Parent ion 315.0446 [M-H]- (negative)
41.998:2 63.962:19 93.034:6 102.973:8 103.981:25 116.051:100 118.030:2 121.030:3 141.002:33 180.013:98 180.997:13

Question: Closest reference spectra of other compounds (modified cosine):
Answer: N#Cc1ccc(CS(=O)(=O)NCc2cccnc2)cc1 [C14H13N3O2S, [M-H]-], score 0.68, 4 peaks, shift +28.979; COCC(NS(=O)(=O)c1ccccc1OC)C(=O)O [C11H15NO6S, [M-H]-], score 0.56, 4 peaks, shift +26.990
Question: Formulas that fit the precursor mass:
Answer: C15H12N2O4S (+0.3 ppm), C14H14ClFO5 (+1.6 ppm), C8H18ClN4O3PS (-2.2 ppm); 44 CHNOPSFCl formulas within 5 ppm
Question: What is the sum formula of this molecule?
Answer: C15H12N2O4S
Question: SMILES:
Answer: O=C1NN=C(CS(=O)(=O)c2ccccc2)Oc2ccccc21
Question: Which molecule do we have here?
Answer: 2-[(phenylsulfonyl)methyl]-1,3,4-benzoxadiazepin-5-ol
Question: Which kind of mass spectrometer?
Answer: Orbitrap ID-X
Question: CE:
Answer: NCE 60%
